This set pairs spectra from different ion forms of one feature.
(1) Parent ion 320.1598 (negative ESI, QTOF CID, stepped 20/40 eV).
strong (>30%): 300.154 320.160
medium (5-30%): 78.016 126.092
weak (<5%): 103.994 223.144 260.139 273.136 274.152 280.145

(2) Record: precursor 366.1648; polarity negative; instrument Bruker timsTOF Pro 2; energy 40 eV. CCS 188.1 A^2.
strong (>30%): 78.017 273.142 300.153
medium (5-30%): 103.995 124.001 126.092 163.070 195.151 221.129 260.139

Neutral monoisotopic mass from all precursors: 321.1671 from 320.1598 as [M-H]-; 321.1666 from 366.1648 as [M+HCOO]-.
1. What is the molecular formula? C14H22F3N3O2
2. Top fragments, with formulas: from the [M+HCOO]- precursor, 300.153 C14H20F2N3O2-; 273.142 C13H19F2N2O2-; 260.139 C14H18N3O2-; 103.995 C3F2NO-; 78.017 C2H2F2N-
3. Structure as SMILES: O=C(NCC(F)(F)F)NC1CCN(C(=O)C2CCCCC2)C1
